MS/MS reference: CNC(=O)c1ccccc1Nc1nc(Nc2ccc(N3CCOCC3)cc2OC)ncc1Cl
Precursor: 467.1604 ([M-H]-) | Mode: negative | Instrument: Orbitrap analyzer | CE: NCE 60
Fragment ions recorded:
large [>30%]: 217.085 415.151 451.127 259.038. medium [5-30%]: 223.062 145.040 399.155 420.085 146.961.
